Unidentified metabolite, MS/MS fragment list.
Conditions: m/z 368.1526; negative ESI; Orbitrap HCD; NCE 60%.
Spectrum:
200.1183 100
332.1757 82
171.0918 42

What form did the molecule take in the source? [M+Cl]-
Anyone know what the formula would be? C21H23N3O
What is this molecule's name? 2-[1-(3,4-dimethylbenzoyl)piperidin-3-yl]-1H-1,3-benzodiazole
Structure, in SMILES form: [nH]1c(C2CCCN(C(=O)c3ccc(C)c(C)c3)C2)nc2ccccc12
